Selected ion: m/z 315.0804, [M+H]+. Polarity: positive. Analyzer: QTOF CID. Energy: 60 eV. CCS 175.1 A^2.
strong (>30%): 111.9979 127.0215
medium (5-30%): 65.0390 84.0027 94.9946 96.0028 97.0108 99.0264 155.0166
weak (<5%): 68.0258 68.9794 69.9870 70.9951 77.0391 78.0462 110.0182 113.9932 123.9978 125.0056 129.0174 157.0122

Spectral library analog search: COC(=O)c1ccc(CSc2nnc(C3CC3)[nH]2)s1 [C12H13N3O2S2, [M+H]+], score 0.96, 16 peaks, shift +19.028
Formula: C16H14N2O3S
Translate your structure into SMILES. c1cc(C)c2ncn(Cc3ccc(C(=O)OC)s3)c(=O)c2c1
